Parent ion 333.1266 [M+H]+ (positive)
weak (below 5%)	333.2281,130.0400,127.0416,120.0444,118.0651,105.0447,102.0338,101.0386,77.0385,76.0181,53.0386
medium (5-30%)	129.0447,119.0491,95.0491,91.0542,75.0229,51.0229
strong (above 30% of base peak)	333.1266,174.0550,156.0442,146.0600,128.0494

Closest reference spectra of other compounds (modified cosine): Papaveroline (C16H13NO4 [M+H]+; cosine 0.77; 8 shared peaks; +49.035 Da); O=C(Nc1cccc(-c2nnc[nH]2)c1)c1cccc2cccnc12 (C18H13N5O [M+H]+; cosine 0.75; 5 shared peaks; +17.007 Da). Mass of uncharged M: 332.1195. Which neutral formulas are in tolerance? C17H20N2O3S (-0.4 ppm), C9H22ClFN6O2S (-1.3 ppm), C14H24ClF3OS (+1.4 ppm), C9H24N4O5S2 (+1.5 ppm), C10H23ClFN4O3P (+3.9 ppm); 37 CHNOPSFCl formulas within 5 ppm. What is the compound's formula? C17H20N2O3S. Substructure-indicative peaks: 77.0385 = phenyl. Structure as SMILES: CS(=O)(=O)C1CCCN(C(=O)c2cccc3cccnc23)CC1. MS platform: Orbitrap ID-X, MSn scans merged into one pseudo-MS2. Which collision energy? NCE 20/40/45/60 merged.
